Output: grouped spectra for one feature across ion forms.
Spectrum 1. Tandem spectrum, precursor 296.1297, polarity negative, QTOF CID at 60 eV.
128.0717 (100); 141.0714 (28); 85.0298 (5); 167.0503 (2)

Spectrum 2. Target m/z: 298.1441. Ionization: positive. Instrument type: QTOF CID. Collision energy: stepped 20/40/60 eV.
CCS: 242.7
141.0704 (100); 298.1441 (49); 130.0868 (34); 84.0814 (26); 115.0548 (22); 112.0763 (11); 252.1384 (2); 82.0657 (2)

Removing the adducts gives 297.1370 from 296.1297 as [M-H]-, 297.1368 from 298.1441 as [M+H]+.
FORMULA: C18H19NO3
FRAGMENTS: from the [M+H]+ precursor, 141.0704 C11H9+, 130.0868 C6H12NO2+, 112.0763 C6H10NO+, 84.0814 C5H10N+
SMILES: CC1(C(=O)O)CCN(C(=O)Cc2cccc3ccccc23)C1
